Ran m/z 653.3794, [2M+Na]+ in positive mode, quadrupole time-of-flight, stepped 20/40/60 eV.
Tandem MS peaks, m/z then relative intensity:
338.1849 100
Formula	C18H25N3O2
Smiles	CCCC1(CNC(=O)NCC2CC(=O)Nc3ccccc32)CC1
Name	1-[(2-oxo-1,2,3,4-tetrahydroquinolin-4-yl)methyl]-3-[(1-propylcyclopropyl)methyl]urea
